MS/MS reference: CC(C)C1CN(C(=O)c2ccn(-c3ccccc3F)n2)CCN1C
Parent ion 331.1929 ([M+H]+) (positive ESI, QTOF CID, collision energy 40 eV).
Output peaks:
mz <- c(189.047, 246.104, 232.089, 300.152, 188.063, 134.041, 288.151)
intensity <- c(100.0, 69.8, 8.1, 5.9, 5.8, 2.8, 2.2)
